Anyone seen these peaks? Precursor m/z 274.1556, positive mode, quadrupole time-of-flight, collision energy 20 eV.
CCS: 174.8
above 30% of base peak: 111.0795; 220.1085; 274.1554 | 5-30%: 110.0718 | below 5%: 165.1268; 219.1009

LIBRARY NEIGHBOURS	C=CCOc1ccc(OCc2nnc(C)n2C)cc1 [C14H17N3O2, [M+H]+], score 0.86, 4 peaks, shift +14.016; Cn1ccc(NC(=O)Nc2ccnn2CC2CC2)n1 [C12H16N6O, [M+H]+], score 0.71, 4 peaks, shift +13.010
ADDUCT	[M+H]+
NEUTRAL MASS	273.1477
FORMULA	C15H19N3O2
SMILES	Cc1nnc(COc2ccc(OCC3CC3)cc2)n1C
